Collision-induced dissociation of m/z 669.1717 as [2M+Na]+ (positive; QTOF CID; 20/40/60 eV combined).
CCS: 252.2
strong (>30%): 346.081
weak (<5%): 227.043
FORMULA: C17H13N3O4
SMILES: O=C(Nc1nonc1-c1ccccc1)C1COc2ccccc2O1
